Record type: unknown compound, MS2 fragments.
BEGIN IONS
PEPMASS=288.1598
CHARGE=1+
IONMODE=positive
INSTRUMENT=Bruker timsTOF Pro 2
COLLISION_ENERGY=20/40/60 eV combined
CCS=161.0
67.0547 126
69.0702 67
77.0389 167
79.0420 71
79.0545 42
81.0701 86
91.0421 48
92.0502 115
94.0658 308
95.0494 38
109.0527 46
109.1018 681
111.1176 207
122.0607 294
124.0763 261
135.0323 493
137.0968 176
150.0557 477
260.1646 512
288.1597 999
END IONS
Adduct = [M+H]+
Neutral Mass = 287.1521
Precursor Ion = C17H22NO3+
Fragments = 260.1646 C16H22NO2+, 150.0557 C8H8NO2+, 135.0323 C7H5NO2+, 124.0763 C7H10NO+, 122.0607 C7H8NO+, 111.1176 C8H15+, 109.1018 C8H13+, 94.0658 C6H8N+
Diagnostic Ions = 77.0389 = phenyl
Formula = C17H21NO3
Name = 3-(2-methoxyphenyl)-1,8,8-trimethyl-3-azabicyclo[3.2.1]octane-2,4-dione
Smiles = COc1ccccc1N1C(=O)C2CCC(C)(C1=O)C2(C)C
